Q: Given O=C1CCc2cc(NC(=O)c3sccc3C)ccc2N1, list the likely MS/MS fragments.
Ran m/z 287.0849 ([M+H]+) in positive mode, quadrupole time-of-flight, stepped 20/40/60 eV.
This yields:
97.011:9[C5H5S+] 99.027:4[C5H7S+] 122.061:2 125.006:87[C6H5OS+] 133.076:4[C8H9N2+] 147.056:6[C8H7N2O+] 161.071:10[C9H9N2O+] 162.078:5[C9H10N2O+] 171.056:2[C10H7N2O+] 189.066:9[C10H9N2O2+] 287.085:100[C15H15N2O2S+]
Ion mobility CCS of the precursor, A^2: 175.0
